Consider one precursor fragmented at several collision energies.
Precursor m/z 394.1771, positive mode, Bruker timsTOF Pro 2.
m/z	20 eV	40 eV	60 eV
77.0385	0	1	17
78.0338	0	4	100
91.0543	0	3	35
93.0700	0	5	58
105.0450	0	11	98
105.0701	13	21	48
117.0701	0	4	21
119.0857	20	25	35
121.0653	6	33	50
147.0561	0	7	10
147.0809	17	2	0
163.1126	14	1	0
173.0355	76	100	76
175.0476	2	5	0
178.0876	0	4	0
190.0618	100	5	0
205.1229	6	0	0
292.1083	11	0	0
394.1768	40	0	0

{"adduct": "[M+H]+", "fragments": "292.1083 C17H14N3O2+, 190.0618 C9H8N3O2+, 173.0355 C9H5N2O2+, 163.1126 C11H15O+, 147.0809 C10H11O+, 119.0857 C9H11+, 117.0701 C9H9+, 105.0701 C8H9+", "formula": "C22H23N3O4", "smiles": "Cc1ccc(C(CC(=O)OC(C)C)NC(=O)c2cnc3ccccn3c2=O)cc1"}
